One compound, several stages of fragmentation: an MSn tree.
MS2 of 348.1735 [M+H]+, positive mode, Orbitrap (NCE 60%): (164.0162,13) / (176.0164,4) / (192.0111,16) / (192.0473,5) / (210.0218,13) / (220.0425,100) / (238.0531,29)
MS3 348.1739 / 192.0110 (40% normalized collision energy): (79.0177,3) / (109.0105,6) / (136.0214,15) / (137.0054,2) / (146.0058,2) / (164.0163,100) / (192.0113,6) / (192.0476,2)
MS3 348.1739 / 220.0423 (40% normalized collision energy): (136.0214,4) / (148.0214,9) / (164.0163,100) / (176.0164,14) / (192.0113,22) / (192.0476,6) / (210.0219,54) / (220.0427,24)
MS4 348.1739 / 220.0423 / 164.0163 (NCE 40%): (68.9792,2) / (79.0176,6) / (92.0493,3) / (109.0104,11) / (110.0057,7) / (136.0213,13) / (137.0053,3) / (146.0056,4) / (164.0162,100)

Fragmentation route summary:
C18H26N3O2S+, minus C9H20N2 gives C9H6NO2S+
C18H26N3O2S+, minus C7H16N2 gives C11H10NO2S+, minus C3H4O gives C8H6NOS+
1. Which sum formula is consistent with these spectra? C18H25N3O2S
2. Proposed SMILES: CCn1ccc2sc(C)c(C(=O)N3CCN(C(C)C)CC3)c2c1=O
3. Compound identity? 5-ETHYL-2-METHYL-3-[4-(PROPAN-2-YL)PIPERAZINE-1-CARBONYL]-4H,5H-THIENO[3,2-C]PYRIDIN-4-ONE
